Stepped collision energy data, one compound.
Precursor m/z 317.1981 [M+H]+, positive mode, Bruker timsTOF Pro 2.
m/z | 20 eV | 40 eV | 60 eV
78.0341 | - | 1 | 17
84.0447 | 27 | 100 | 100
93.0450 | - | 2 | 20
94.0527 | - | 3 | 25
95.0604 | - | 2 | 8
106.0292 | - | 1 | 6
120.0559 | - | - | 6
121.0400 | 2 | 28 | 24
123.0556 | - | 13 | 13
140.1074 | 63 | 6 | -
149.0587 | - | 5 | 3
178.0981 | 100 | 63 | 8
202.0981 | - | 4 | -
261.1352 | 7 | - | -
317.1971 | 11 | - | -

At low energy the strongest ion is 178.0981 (C9H12N3O+), but at high energy 84.0447 (C4H6NO+) outgrows it.
- For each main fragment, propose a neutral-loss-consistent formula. 178.0981 C9H12N3O+, 140.1074 C8H14NO+, 123.0556 C6H7N2O+, 121.0400 C6H5N2O+, 94.0527 C5H6N2+, 93.0450 C5H5N2+, 84.0447 C4H6NO+, 78.0341 C5H4N+
- Composition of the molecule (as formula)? C17H24N4O2
- Compound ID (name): 6-[(1-tert-butyl-5-oxopyrrolidin-3-yl)amino]-N-(prop-2-en-1-yl)pyridine-3-carboxamide
- Tentative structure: C=CCNC(=O)c1ccc(NC2CC(=O)N(C(C)(C)C)C2)nc1
